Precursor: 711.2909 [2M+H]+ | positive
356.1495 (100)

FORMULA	C20H21NO5
INSTRUMENT	Bruker timsTOF Pro 2
COLLISION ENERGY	20 eV
CCS	261.1
